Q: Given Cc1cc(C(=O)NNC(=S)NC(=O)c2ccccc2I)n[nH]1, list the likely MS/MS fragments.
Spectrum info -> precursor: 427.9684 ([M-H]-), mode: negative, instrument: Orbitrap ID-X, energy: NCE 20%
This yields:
strong (>30%): 126.9043 [I-] 181.0181 [C6H5N4OS-]
medium (5-30%): 149.0461
weak (<5%): 393.9799
